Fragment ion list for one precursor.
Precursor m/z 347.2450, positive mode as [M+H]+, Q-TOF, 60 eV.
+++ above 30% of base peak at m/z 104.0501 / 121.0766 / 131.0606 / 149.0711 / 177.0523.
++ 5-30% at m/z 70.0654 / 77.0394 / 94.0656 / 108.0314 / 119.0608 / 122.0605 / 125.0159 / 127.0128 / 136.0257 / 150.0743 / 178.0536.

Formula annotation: C19H30N4O2. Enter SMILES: C(C)C(CCC)C(=O)N1CCC(NC(=O)c2cncnc2C(C)C)C1.
